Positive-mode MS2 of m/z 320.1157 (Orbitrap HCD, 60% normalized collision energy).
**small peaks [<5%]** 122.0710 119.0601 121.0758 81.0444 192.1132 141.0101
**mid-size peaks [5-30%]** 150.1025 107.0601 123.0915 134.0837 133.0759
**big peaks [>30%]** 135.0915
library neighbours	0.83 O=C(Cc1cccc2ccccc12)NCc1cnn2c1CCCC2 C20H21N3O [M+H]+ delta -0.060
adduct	[M+H]+
formula	C16H18ClN3O2
precursor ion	C16H19ClN3O2+
fragments	150.1025 C8H12N3+; 135.0915 C8H11N2+; 134.0837 C8H10N2+; 123.0915 C7H11N2+; 107.0601 C6H7N2+
smiles	O=C(COc1ccc(Cl)cc1)NCc1cnn2c1CCCC2
